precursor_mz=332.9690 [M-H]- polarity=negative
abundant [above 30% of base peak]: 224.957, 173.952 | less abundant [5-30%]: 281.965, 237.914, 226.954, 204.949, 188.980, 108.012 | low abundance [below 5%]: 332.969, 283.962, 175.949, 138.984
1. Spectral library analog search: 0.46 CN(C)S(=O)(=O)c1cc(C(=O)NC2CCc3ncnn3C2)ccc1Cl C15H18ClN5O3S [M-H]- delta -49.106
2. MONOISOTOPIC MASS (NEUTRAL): 333.9757
3. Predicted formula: C9H10Cl2F2N2O3S
4. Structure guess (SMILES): CN(C)S(=O)(=O)Nc1cc(Cl)c(OC(F)F)c(Cl)c1
5. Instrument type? Bruker timsTOF Pro 2
6. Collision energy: 40 eV
7. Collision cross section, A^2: 162.3
